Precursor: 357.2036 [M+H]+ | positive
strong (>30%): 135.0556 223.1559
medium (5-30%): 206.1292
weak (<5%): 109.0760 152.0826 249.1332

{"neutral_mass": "356.1961", "formula": "C18H24N6O2", "fragments": "223.1559 C11H19N4O+, 206.1292 C11H16N3O+, 135.0556 C7H7N2O+", "smiles": "CCn1ccnc(N2CCC(NC(=O)Nc3ccnc(C)c3)CC2)c1=O", "name": "3-[1-(4-ethyl-3-oxo-3,4-dihydropyrazin-2-yl)piperidin-4-yl]-1-(2-methylpyridin-4-yl)urea", "instrument": "Bruker timsTOF Pro 2", "collision_energy": "20 eV", "ccs": "188.6"}
